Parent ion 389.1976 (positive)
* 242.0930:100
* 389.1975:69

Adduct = [M+H]+
Formula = C23H24N4O2
Fragments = 242.0930 C13H12N3O2+
Smiles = Cc1nc(-c2ccncc2)[nH]c(=O)c1CCC(=O)NC1Cc2ccccc2C1C
Instrument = Bruker timsTOF Pro 2
Collision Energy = 20 eV
Ccs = 210.5
